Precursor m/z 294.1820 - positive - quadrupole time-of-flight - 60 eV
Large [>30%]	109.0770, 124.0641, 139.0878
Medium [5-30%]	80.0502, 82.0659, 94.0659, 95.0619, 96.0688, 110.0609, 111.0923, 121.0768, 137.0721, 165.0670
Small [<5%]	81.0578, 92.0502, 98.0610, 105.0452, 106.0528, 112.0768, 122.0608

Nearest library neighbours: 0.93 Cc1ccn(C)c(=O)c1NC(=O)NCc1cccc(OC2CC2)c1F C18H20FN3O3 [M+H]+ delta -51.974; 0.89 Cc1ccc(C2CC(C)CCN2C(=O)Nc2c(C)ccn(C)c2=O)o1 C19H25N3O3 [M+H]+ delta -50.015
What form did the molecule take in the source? [M+H]+
Formulas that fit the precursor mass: C12H24FN3O4 (-1.2 ppm), C15H23N3O3 (+2.7 ppm), C13H28NO4P (-3.0 ppm), C13H25F2N3S (+3.4 ppm), C15H26ClF2N (+8.7 ppm); 14 CHNOPSFCl formulas within 10 ppm
Chemical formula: C15H23N3O3
What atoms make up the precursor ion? C15H24N3O3+
Main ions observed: 139.0878 C7H11N2O+, 124.0641 C6H8N2O+, 109.0770 C6H9N2+
Structure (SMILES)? CCC(NC(=O)Nc1c(C)ccn(C)c1=O)C1CCCO1
Give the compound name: 1-(1,4-dimethyl-2-oxo-1,2-dihydropyridin-3-yl)-3-[1-(oxolan-2-yl)propyl]urea
